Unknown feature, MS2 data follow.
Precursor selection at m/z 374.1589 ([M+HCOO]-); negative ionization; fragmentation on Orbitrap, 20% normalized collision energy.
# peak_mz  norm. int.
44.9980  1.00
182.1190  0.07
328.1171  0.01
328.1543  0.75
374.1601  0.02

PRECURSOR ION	C18H23F3NO4-
NEUTRAL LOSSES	CH2O2 (formic acid from the adduct) to 328.1543
FORMULA	C17H22F3NO2
RDBE	6
GROUPS	amide, alcohol, benzene ring, trifluoromethyl
SMILES	O=C(CC1CCCCC1)NCC(O)c1ccc(C(F)(F)F)cc1
